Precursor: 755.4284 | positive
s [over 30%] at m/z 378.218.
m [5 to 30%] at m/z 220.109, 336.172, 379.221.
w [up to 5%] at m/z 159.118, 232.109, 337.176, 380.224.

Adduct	[2M+H]+
Neutral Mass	377.2103
Formula	C23H27N3O2
Precursor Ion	C46H55N6O4+
Fragments	378.218 C23H28N3O2+; 336.172 C20H22N3O2+; 220.109 C11H14N3O2+
Rdbe	12
Groups	amide; benzene ring; pyridine; pyrrolidine
Smiles	Cc1ccc(C2CC(C)N(C(=O)c3cc(C(C)C)nc4onc(C)c34)C2)cc1
Instrument	Bruker timsTOF Pro 2
Collision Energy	20/40/60 eV combined
Ccs	273.0
